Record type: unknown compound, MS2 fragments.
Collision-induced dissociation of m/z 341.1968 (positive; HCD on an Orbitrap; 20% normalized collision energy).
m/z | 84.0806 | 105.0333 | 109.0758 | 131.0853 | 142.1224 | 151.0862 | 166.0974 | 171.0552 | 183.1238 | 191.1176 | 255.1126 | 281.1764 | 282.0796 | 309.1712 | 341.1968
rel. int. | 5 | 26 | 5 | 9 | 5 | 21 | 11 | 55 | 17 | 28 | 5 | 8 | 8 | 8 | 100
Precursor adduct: [M+H]+. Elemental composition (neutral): C19H24N4O2. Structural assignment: c1ccccc1C(=O)N1CCN(C(=O)CCc2cnn(C)c2C)CC1.
